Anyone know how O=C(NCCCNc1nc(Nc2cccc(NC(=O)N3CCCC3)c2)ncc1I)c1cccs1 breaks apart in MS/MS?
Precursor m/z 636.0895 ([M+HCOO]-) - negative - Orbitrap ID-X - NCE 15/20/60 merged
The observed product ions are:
s [> 30 %] at m/z 126.905 [I-]; 519.008; 590.082 [C23H25IN7O2S-].
m [5–30 %] at m/z 82.996 [C4H3S-]; 158.035; 252.088; 363.969; 392.000.
w [≤ 5 %] at m/z 224.057; 351.969.
